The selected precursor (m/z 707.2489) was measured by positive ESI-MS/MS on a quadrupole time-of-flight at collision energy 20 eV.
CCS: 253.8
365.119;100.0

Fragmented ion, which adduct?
[2M+Na]+
Calculate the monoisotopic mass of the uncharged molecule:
342.1292
Formula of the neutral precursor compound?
C18H16F2N4O
What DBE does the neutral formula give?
12
